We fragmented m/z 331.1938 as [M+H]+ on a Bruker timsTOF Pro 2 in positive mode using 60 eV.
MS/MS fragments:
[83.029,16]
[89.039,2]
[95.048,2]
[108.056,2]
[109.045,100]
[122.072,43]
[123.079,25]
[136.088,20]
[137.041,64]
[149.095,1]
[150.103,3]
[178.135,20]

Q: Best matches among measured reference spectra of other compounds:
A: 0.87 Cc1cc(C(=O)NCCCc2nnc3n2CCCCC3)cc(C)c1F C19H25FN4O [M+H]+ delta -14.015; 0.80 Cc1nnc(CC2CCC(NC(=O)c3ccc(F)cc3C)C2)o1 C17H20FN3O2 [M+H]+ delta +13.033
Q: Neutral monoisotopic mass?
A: 330.1856
Q: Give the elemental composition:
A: C18H23FN4O
Q: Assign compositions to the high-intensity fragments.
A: 137.041 C8H6FO+; 122.072 C6H8N3+; 109.045 C7H6F+
Q: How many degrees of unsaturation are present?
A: 9
Q: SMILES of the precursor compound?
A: n12c(nnc1CCCNC(=O)c1ccc(C)c(F)c1)CCCCC2
